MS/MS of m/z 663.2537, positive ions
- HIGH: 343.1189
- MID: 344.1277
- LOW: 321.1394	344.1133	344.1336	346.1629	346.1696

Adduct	[2M+Na]+
Neutral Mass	320.1307
Formula	C15H20N4O2S
Instrument	Bruker timsTOF Pro 2
Collision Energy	20 eV
Ccs	261.1
